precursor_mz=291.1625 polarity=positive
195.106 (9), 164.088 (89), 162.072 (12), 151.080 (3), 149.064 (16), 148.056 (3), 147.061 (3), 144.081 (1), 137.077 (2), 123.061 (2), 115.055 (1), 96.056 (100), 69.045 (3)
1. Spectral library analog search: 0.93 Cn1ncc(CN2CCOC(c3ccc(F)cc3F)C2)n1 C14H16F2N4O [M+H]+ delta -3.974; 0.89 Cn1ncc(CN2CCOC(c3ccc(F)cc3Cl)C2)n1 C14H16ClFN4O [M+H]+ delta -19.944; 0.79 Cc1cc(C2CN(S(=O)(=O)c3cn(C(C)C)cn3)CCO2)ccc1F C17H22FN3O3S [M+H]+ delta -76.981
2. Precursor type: [M+H]+
3. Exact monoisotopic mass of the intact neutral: 290.1543
4. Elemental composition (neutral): C15H19FN4O
5. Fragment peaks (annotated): 164.088 C10H11FN+, 162.072 C10H9FN+, 151.080 C9H10FN+, 149.064 C9H8FN+, 96.056 C4H6N3+
6. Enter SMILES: Cc1cc(C2CN(Cc3cnn(C)n3)CCO2)ccc1F
7. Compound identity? 2-(4-fluoro-3-methylphenyl)-4-[(2-methyl-2H-1,2,3-triazol-4-yl)methyl]morpholine
8. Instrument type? Bruker timsTOF Pro 2
9. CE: 40 eV
10. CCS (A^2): 171.9
